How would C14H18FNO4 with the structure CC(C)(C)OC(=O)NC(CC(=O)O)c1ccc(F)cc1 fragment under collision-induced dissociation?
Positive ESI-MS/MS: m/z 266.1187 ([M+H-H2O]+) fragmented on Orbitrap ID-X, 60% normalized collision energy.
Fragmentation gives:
105.070 100 [C8H9+] / 103.054 19 [C8H7+] / 95.049 11 / 79.054 38 [C6H7+]
